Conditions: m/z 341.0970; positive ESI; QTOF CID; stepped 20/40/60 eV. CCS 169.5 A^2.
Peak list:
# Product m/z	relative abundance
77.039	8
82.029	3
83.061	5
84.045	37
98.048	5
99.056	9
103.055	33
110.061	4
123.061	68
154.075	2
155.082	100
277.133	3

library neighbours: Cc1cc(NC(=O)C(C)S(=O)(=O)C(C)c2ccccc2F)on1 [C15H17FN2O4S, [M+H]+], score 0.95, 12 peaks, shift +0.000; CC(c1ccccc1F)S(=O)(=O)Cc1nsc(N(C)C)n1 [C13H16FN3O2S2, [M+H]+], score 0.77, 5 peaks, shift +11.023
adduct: [M+H]+
candidate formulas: C15H17FN2O4S (+1.2 ppm), C8H17F4N4O4P (-7.7 ppm), C19H17O4P (+9.6 ppm); 94 CHNOPSFCl formulas within 10 ppm
formula: C15H17FN2O4S
fragments: 123.061 C8H8F+, 99.056 C4H7N2O+, 98.048 C4H6N2O+, 84.045 C4H6NO+, 83.061 C4H7N2+, 77.039 C6H5+
diagnostic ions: 77.039 = phenyl
smiles: Cc1cc(NC(=O)C(C)S(=O)(=O)C(C)c2ccc(F)cc2)on1
